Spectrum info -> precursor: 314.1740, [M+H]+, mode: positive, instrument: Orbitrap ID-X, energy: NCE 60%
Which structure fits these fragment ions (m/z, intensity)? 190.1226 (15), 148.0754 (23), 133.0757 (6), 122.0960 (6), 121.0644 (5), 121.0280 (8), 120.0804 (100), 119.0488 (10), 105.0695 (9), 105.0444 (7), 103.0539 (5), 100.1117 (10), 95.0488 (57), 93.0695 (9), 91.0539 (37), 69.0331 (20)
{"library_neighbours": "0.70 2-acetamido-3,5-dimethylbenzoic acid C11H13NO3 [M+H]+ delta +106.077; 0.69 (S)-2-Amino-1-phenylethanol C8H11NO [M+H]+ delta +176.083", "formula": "C19H23NO3", "fragments": "120.0804 C8H10N+; 95.0488 C6H7O+; 91.0539 C7H7+", "smiles": "COc1ccccc1OCCCC(=O)Nc1ccc(C)c(C)c1"}
